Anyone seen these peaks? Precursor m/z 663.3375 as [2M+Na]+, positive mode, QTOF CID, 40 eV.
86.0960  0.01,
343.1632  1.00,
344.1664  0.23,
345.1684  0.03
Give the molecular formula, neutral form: C17H24N2O4
Main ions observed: 343.1632 C17H24N2NaO4+
Contained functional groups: amide; furan
Give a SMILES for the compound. c1ccoc1C(=O)NCCC(=O)NC1CC(OCC)C12CCC2
